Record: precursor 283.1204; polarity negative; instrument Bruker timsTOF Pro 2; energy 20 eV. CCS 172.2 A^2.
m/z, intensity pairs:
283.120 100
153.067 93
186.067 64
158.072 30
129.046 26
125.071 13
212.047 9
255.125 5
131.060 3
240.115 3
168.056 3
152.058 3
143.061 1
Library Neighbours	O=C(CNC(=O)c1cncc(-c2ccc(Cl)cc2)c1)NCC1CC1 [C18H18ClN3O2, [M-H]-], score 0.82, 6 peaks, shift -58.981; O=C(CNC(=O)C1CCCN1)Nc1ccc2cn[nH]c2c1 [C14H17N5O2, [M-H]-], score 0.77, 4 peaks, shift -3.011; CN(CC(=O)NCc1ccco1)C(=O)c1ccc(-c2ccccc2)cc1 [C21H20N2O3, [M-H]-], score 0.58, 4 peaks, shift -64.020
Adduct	[M-H]-
Formula	C15H16N4O2
Fragments	186.067 C10H8N3O-; 158.072 C9H8N3-; 153.067 C7H9N2O2-
Smiles	O=C(CNC(=O)c1ccc2cnccc2n1)NCC1CC1
